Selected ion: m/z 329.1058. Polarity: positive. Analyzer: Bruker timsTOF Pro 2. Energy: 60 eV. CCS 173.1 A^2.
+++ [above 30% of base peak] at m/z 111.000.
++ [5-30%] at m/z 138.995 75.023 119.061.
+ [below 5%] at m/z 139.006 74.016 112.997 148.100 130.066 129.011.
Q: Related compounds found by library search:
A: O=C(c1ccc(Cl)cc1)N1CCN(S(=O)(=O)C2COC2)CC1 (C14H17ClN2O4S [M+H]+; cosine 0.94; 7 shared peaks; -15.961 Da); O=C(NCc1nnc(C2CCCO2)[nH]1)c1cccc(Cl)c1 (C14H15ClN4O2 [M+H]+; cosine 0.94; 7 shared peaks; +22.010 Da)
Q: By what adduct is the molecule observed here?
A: [M+H]+
Q: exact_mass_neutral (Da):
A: 328.0979
Q: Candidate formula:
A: C18H17ClN2O2
Q: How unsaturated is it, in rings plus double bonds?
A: 11
Q: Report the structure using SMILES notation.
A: CC(=O)N1CCCN(C(=O)c2cccc(Cl)c2)c2ccccc21
